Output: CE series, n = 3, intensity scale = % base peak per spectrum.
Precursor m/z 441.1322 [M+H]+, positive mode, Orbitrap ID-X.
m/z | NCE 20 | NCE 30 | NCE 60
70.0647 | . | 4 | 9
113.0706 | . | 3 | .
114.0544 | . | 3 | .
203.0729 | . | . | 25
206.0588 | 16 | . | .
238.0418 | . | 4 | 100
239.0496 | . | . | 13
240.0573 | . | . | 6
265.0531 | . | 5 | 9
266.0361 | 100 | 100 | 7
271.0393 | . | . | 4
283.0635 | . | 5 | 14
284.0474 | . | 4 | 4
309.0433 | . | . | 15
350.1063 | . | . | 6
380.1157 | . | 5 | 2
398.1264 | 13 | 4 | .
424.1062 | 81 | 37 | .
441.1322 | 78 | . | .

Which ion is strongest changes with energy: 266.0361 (C16H9ClNO+) at the low end, 238.0418 (C15H9ClN+) at the high end.
Major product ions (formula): 424.1062 C22H19ClN3O4+; 398.1264 C21H21ClN3O3+; 309.0433 C17H10ClN2O2+; 283.0635 C16H12ClN2O+; 266.0361 C16H9ClNO+; 238.0418 C15H9ClN+; 203.0729 C15H9N+
State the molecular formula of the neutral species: C22H21ClN4O4
Inferred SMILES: NC(=O)NCCCC(NC(=O)c1cc(-c2ccc(Cl)cc2)nc2ccccc12)C(=O)O
Name: EiM08-22269
